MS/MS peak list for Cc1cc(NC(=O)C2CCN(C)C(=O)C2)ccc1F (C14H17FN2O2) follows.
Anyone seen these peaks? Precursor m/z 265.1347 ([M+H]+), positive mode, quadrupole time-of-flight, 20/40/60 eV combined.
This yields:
84.0810 / 7 C5H10N+, 94.0652 / 7 C6H8N+, 96.0439 / 3 C5H6NO+, 109.0451 / 2 C7H6F+, 112.0760 / 24 C6H10NO+, 122.0599 / 7 C7H8NO+, 140.0710 / 100 C7H10NO2+, 234.0930 / 12 C13H13FNO2+, 247.1240 / 4 C14H16FN2O+, 265.1350 / 28 C14H18FN2O2+
CCS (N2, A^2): 166.0
